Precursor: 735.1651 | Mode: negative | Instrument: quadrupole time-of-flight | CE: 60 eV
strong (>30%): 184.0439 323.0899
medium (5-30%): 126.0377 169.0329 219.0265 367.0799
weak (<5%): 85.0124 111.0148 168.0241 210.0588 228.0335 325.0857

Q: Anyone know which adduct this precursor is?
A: [2M-H]-
Q: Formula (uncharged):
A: C16H20N2O4S2
Q: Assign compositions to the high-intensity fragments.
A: 219.0265 C7H11N2O2S2-; 184.0439 C8H10NO2S-; 169.0329 C8H9O2S-; 126.0377 C6H8NS-
Q: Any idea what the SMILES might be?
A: Cc1nc(C)c(CCNS(=O)(=O)c2cc(C(=O)O)c(C)cc2C)s1
